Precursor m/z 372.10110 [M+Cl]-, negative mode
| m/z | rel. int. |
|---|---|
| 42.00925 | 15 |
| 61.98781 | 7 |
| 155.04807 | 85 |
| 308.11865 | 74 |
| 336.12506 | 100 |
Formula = C21H15N5
Fragments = 336.12506 C21H14N5-
Neutral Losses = ClH (hydrogen chloride) to 336.12506
Smiles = c1ccc(-c2ccc(-n3nnnc3-c3c[nH]c4ccccc34)cc2)cc1
Instrument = Orbitrap ID-X
Collision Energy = stepped or merged NCE 15/20/60
